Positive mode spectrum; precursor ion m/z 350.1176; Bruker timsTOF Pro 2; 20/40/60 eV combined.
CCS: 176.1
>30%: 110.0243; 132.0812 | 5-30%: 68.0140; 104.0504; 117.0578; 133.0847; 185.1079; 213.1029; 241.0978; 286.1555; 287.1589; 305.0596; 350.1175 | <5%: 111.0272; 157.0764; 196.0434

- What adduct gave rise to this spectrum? [M+H]+
- Exact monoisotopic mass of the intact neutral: 349.1096
- Exercise: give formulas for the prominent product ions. 305.0596 C14H13N2O4S+; 132.0812 C9H10N+; 110.0243 C5H4NO2+
- Write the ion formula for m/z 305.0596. C14H13N2O4S+
- Which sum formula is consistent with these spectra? C16H19N3O4S
- Which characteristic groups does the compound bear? amide, sulfonamide, benzene ring
- Tentative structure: Cc1ocnc1C(=O)N1CCCc2ccc(S(=O)(=O)N(C)C)cc21
